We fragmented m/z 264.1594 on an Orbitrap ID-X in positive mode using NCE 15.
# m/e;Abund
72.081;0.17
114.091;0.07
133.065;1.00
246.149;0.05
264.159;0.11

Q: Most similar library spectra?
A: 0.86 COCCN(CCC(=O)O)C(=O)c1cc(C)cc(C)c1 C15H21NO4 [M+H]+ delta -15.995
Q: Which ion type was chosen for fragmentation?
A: [M+H]+
Q: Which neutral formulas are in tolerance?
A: C15H21NO3 (-0.1 ppm), C13H23F2NS (+0.7 ppm), C9H22N5O2P (+3.8 ppm), C12H22FNO4 (-4.4 ppm); 6 CHNOPSFCl formulas within 5 ppm
Q: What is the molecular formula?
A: C15H21NO3
Q: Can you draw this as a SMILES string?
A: CCc1ccc(C(=O)N(CCC(=O)O)C(C)C)cc1
